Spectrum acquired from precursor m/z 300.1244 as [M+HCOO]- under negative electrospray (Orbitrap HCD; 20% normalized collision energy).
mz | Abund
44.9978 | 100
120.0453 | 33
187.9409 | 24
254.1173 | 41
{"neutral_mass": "255.1259", "formula": "C16H17NO2", "rdbe": "9", "class": "Benzenoids > Benzene and substituted derivatives > Phenethylamines", "groups": "amide, alcohol, benzene ring", "name": "N-benzoylphenylalaninol", "smiles": "c1cccc(C(=O)NC(CO)Cc2ccccc2)c1"}
